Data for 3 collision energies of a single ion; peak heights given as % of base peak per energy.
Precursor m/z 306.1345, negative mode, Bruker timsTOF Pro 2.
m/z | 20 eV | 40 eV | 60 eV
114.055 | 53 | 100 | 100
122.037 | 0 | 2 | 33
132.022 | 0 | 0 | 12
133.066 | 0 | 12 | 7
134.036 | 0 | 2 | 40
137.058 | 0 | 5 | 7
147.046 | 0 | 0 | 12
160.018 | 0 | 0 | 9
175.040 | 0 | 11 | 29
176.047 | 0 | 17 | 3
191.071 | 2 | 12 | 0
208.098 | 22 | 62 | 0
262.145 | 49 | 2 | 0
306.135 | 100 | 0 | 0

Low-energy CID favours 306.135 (C16H20NO5-), whereas high-energy CID favours 114.055 (C5H8NO2-).
- Ionized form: [M-H]-
- List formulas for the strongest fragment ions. 262.145 C15H20NO3-, 208.098 C11H14NO3-, 191.071 C11H11O3-, 176.047 C10H8O3-, 175.040 C10H7O3-, 147.046 C9H7O2-, 134.036 C8H6O2-, 133.066 C9H9O-
- Give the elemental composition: C16H21NO5
- What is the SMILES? COc1cc(CCC(=O)N2CCC(C(=O)O)C2)cc(OC)c1
